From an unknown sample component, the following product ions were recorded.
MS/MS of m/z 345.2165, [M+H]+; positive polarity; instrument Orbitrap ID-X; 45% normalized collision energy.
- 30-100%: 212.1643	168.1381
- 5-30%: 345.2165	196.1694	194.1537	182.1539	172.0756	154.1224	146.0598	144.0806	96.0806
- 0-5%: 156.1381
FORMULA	C20H28N2O3
SMILES	OC(COc1ccc2cc[nH]c2c1)CN1CCC2(CCOCC2)CC1
